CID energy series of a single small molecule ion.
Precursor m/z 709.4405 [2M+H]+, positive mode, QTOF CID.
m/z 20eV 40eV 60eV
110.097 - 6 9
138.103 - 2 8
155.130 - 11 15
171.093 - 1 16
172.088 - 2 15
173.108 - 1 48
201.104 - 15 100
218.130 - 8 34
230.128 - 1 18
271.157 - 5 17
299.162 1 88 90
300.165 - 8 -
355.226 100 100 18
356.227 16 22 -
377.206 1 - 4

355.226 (C19H27N6O+) is most intense at low collision energy but is overtaken by 201.104 (C12H13N2O+) at high collision energy.
{"fragments": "355.226 C19H27N6O+, 299.162 C15H19N6O+, 230.128 C13H16N3O+, 218.130 C12H16N3O+, 201.104 C12H13N2O+, 173.108 C11H13N2+, 172.088 C10H10N3+, 171.093 C11H11N2+", "formula": "C19H26N6O", "smiles": "CC(C)(C)n1cc(CNC2CC(=O)N(C3CC3)C2c2cccnc2)nn1"}
